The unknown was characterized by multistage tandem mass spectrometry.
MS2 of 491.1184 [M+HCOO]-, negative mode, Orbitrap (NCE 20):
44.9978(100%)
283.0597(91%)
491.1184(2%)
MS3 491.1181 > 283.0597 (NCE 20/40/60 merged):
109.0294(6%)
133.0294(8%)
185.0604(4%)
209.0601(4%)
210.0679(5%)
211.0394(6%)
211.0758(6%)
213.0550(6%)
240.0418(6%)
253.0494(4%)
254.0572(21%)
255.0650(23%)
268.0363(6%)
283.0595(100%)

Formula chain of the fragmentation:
C23H23O12- -(C7H12O7)-> C16H11O5-
Neutral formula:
C22H22O10
What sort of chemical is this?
Furanoisoflavonoids
Resolved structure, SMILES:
OCC1OC(Oc2ccc3c(c2)OCC2c4cc5c(cc4OC32)OCO5)C(O)C(O)C1O
Which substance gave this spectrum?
Trifolirhizin
